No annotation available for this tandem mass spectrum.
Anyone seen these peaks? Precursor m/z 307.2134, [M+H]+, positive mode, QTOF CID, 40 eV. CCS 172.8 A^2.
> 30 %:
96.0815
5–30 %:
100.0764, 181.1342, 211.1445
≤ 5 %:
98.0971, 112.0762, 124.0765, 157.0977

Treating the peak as [M+H]+ leaves a neutral of 307.2134 - 1.0073 = 306.2061 Da.
Even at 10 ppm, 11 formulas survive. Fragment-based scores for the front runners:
C9H26N10S -0.5 ppm, 93%
C16H26N4O2 +1.8 ppm, 100%
C9H23FN10O +6.8 ppm, 100%
Equal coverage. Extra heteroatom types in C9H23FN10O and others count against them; C16H26N4O2 stands (+1.8 ppm, RDBE 6).
Diagnostic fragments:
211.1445 C11H19N2O2+, loss of C5H8N2
181.1342 C10H17N2O+, loss of C6H10N2O
124.0765 C7H10NO+, loss of C9H17N3O
100.0764 C5H10NO+, loss of C11H17N3O; methylene-morpholinium
96.0815 C6H10N+, loss of C10H17N3O2
Substructures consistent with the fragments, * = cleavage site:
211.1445 *C1CCCN(CC(=O)N2CCOCC2)C1
124.0765 *C(=O)CN1CCCC(*)C1
96.0815 *CN1CCCC(*)C1
The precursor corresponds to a C16H26N4O2 species with structure c1c(C)nn(C2CCCN(CC(=O)N3CCOCC3)C2)c1C.
